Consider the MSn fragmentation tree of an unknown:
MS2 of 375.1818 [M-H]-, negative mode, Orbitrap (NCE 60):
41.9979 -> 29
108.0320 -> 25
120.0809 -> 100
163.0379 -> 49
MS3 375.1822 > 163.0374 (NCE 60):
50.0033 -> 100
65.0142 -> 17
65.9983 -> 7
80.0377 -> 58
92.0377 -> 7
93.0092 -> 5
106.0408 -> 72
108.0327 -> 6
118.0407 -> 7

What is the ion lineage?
C22H23N4O2- -(C15H18N)-> C7H5N3O2-
Molecular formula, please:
C22H24N4O2
Candidate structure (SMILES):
Cc1cccc(C)c1NC(=O)CNC(=O)c1cnn(Cc2ccccc2)c1C
